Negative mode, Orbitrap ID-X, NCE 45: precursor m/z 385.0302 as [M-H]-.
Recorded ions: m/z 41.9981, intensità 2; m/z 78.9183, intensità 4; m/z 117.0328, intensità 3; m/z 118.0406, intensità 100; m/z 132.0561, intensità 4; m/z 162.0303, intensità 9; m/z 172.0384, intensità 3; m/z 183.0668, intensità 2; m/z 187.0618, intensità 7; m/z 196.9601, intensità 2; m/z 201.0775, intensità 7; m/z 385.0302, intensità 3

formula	C17H15BrN4O2
groups	amide, benzene ring, pyridine, morpholine, imidazole, aryl bromide
smiles	O=C(c1ccc2[nH]cnc2n1)N1CCOC(c2ccc(Br)cc2)C1
